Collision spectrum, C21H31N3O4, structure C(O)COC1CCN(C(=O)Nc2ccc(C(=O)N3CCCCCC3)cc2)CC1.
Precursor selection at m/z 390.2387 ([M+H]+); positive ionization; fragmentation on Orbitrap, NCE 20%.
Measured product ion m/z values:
84.0807 Th / 122; 110.0600 Th / 249; 128.0706 Th / 119; 146.1175 Th / 133; 172.0969 Th / 134; 219.1493 Th / 907; 245.1286 Th / 735; 390.2384 Th / 1000
